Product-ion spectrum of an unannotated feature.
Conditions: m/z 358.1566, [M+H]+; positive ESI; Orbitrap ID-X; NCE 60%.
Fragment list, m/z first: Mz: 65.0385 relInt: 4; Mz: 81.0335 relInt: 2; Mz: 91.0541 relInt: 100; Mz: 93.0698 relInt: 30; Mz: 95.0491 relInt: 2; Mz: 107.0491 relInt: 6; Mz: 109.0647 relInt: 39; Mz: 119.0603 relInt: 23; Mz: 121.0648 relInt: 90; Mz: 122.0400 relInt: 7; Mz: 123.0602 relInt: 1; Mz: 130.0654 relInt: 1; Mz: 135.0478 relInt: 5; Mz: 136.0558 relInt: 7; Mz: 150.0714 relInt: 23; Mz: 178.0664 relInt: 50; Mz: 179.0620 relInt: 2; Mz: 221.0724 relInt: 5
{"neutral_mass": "357.1489", "fragments": "178.0664 C10H9FNO+; 121.0648 C8H9O+; 91.0541 C7H7+", "formula": "C19H20FN3O3", "rdbe": "11", "groups": "lactam, methoxy, urea, benzene ring, aryl fluoride", "smiles": "C1(NC(=O)NCc2ccccc2OC)CC(=O)N(c2cccc(F)c2)C1"}
